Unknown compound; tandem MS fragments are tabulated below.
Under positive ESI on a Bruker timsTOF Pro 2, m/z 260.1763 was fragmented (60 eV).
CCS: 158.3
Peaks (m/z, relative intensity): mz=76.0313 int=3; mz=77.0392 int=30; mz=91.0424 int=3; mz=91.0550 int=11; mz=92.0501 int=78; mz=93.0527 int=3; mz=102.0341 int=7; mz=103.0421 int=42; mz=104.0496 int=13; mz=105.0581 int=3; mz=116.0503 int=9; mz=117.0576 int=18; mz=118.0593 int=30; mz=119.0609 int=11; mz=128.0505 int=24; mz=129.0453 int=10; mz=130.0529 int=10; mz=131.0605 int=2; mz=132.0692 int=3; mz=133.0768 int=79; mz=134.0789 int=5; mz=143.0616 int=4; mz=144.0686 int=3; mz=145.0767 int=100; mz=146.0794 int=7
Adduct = [M+H]+
Formula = C15H21N3O
Smiles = Cn1c(CNCC2CCCOC2)nc2ccccc21
